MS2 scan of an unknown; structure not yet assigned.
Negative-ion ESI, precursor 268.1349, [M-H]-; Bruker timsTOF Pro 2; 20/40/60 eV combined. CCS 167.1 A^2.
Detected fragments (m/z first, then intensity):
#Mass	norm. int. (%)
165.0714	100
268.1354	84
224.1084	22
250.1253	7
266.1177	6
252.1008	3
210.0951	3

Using [M-H]-, the arithmetic 268.1349 + 1.0073 gives 269.1422 Da for M.
Formula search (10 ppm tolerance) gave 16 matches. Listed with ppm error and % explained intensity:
C8H21FN5O2P +1.8 ppm, 100%
C17H19NO2 +2.2 ppm, 100%
C7H17F2N7O2 +3.7 ppm, 100%
C9H23N3O4S +4.6 ppm, 100%
C10H16FN7O +8.0 ppm, 100%
Result: C17H19NO2 (+2.2 ppm, RDBE 9). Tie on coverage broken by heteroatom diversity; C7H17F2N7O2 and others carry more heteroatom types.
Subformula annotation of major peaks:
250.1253 C17H16NO-, loss of water (H2O)
224.1084 C15H14NO-, loss of C2H4O
165.0714 C13H9-, loss of C4H9NO2
Product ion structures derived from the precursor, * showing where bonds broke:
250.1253 *C(C)CNC(=O)c1ccccc1Cc1ccccc1
224.1084 *CNC(=O)c1ccccc1Cc1ccccc1
165.0714 *c1ccccc1Cc1ccccc1
The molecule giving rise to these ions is CC(O)CNC(=O)c1ccccc1Cc1ccccc1 (C17H19NO2).
